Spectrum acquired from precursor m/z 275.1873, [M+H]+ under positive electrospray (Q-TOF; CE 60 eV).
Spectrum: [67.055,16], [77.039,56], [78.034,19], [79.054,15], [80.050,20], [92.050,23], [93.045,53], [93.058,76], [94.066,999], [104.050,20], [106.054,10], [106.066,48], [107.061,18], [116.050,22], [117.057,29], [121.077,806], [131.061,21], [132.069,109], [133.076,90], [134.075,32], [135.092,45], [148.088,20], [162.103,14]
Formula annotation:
C15H22N4O
Structure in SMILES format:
Nc1ccnc2c1CN(CC(=O)NCC1CCC1)CC2
